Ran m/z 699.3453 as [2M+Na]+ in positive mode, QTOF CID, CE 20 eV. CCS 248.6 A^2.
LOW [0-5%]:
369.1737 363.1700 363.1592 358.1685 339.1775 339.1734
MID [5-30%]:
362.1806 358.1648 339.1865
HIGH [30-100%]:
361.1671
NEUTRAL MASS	338.1776
FORMULA	C16H26N4O2S
FRAGMENTS	361.1671 C16H26N4NaO2S+
